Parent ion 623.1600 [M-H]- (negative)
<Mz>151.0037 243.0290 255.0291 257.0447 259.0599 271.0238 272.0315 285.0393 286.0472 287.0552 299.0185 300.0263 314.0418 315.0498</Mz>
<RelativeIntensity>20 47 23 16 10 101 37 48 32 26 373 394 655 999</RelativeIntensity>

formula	C28H32O16
fragments	315.0498 C16H11O7-; 314.0418 C16H10O7-; 300.0263 C15H8O7-; 299.0185 C15H7O7-; 271.0238 C14H7O6-
np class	Shikimates and Phenylpropanoids / Flavonoids / Flavonols
groups	phenol, alcohol, methoxy, glycoside, benzene ring
name	Narcissoside
smiles	COc1cc(-c2oc3cc(O)cc(O)c3c(=O)c2OC2OC(COC3OC(C)C(O)C(O)C3O)C(O)C(O)C2O)ccc1O
reported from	Calendula officinalis, Ginkgo biloba, Artemisia capillaris and 44 more
instrument	Orbitrap ID-X
collision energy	45% (normalized)
